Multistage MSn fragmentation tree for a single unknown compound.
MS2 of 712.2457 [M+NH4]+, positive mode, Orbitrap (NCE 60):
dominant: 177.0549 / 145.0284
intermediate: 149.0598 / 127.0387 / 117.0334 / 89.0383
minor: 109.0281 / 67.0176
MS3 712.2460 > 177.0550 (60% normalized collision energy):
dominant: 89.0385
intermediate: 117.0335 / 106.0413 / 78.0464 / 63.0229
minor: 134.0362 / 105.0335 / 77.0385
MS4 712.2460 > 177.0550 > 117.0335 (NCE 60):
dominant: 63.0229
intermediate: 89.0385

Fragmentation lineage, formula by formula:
C32H42NO17+ -(C22H33NO14)-> C10H9O3+ -(C2H4O2)-> C8H5O+
What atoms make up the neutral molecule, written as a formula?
C32H38O17
Where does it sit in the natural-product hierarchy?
Shikimates and Phenylpropanoids; Phenylpropanoids (C6-C3)
Common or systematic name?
helonioside A
Resolved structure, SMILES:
O(C1OC(CO)C(O)C(O)C1O)C1(CO)OC(COC(=O)C=Cc2ccc(O)c(OC)c2)C(O)C1OC(=O)C=Cc1ccc(O)c(OC)c1
